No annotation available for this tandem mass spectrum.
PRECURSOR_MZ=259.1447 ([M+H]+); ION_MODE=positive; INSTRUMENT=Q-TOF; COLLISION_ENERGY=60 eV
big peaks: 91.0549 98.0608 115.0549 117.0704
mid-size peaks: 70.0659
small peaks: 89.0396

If [M+H]+ is correct, the neutral compound is 259.1447 - 1.0073 = 258.1374 Da.
Accurate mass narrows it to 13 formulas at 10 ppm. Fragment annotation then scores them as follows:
C6H20FN6O2P +1.9 ppm, 32%
C12H19FN2O3 -2.1 ppm, 89%
C15H18N2O2 +2.3 ppm, 100%
C8H15FN8O +8.3 ppm, 100%
Parsimony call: C15H18N2O2 (+2.3 ppm, RDBE 8) beats C8H15FN8O, which covers the fragments equally but needs more heteroatom kinds.
Here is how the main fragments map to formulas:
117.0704 C9H9+, loss of C6H10N2O2
115.0549 C9H7+, loss of C6H12N2O2
98.0608 C5H8NO+, loss of C10H11NO
91.0549 C7H7+, loss of C8H12N2O2; benzyl/tropylium
89.0396 C7H5+, loss of C8H14N2O2
70.0659 C4H8N+, loss of C11H11NO2; pyrrolinium (proline/pyrrolidine immonium)
The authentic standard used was N-(2,3-dihydro-1H-inden-2-yl)-1-methyl-5-oxopyrrolidine-2-carboxamide, C15H18N2O2, SMILES CN1C(=O)CCC1C(=O)NC1Cc2ccccc2C1.
